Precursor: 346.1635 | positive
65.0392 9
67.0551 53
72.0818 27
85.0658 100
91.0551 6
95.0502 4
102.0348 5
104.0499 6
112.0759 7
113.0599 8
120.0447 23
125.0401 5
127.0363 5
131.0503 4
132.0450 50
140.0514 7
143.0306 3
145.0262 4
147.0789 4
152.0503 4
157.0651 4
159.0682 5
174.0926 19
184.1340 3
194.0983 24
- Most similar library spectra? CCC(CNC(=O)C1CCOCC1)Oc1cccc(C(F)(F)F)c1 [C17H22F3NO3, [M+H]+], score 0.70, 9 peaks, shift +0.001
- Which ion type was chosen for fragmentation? [M+H]+
- Formula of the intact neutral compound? C17H22F3NO3
- SMILES: CCC(CNC(=O)C1CCOCC1)Oc1ccccc1C(F)(F)F
- Instrument: Bruker timsTOF Pro 2
- Which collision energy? 60 eV
